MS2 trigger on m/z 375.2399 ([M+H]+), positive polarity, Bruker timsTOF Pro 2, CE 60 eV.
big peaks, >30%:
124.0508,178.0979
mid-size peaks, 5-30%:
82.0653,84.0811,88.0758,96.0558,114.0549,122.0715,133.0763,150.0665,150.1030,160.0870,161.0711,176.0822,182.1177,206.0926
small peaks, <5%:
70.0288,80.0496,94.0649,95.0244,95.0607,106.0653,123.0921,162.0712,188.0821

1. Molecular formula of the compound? C20H30N4O3
2. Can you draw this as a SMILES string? O=C(C1CCN(c2cncc(OCC3CCCC3)n2)CC1)N1CCOCC1
